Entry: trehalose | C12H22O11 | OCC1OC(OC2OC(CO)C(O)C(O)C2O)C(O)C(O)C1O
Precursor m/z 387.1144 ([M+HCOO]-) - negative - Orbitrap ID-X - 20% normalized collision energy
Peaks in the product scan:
44.998:3[CHO2-] 89.024:5[C3H5O3-] 119.035:4[C4H7O4-] 161.046:2[C6H9O5-] 179.056:14[C6H11O6-] 341.108:100[C12H21O11-] 387.113:4
